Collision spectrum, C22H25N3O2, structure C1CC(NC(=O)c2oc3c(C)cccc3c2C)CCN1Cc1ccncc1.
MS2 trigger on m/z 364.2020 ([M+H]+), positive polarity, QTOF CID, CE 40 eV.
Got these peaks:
175.1240:999[C11H15N2+] 173.0605:894[C11H9O2+] 92.0501:166[C6H6N+] 121.0769:122[C7H9N2+] 147.0986:100 242.1181:68[C15H16NO2+] 80.0498:55[C5H6N+] 256.1343:36[C16H18NO2+] 96.0814:30[C6H10N+] 117.0705:25[C9H9+]
